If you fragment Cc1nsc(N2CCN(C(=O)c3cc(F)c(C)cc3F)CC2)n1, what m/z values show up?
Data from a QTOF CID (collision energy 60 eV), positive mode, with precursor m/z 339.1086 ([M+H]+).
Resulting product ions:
INTENSE (above 30% of base peak)	127.036 [C7H5F2+] 155.031 [C8H5F2O+]
MODERATE (5-30%)	101.021 107.030
FAINT (below 5%)	77.039 [C6H5+]
